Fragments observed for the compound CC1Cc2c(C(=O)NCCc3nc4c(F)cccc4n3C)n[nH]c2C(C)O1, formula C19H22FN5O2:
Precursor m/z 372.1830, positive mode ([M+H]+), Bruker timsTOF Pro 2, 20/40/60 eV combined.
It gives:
177.083 100
372.183 61
179.083 6
165.083 5
135.056 5
194.110 4
149.052 3
